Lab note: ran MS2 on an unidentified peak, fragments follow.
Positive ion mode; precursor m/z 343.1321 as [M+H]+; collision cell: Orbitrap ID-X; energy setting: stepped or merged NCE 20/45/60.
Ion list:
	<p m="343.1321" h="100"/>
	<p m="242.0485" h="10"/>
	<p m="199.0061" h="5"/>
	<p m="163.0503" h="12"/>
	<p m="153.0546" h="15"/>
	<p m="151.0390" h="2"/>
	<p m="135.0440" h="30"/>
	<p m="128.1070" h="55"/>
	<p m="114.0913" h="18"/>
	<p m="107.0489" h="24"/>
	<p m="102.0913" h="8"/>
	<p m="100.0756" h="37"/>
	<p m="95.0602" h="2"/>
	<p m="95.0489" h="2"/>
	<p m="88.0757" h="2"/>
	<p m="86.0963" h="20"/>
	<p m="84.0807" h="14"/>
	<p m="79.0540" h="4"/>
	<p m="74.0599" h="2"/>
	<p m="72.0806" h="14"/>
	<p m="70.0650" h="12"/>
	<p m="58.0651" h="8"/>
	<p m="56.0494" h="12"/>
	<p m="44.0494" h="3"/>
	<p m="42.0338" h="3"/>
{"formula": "C15H22N2O5S", "smiles": "Cc1cc(C(=O)O)ccc1S(=O)(=O)NCCN1CCCOCC1", "name": "3-methyl-4-{[2-(1,4-oxazepan-4-yl)ethyl]sulfamoyl}benzoic acid"}
